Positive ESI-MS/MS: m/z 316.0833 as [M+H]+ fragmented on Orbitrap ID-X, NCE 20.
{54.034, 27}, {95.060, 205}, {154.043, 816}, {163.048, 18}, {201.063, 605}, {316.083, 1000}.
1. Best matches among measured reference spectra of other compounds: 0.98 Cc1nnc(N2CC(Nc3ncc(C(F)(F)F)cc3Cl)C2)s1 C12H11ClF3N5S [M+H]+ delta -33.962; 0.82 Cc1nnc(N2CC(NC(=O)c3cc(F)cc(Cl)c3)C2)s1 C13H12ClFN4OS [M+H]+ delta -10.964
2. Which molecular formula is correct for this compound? C12H12F3N5S
3. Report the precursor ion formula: C12H13F3N5S+
4. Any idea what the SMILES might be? Cc1nnc(N2CC(Nc3ccc(C(F)(F)F)cn3)C2)s1
5. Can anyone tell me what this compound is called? N-[1-(5-Methyl-1,3,4-thiadiazol-2-yl)azetidin-3-yl]-5-(trifluoromethyl)pyridin-2-amine
